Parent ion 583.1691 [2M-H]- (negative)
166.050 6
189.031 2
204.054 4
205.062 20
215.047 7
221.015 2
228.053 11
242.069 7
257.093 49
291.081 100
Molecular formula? C14H16N2O3S. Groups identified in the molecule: amide; phenol; benzene ring; thiazole. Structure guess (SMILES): C(=O)(c1cc(O)cc(O)c1)N(C)Cc1ncc(CC)s1. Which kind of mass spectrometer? Bruker timsTOF Pro 2. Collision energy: stepped 20/40/60 eV. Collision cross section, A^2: 240.4.
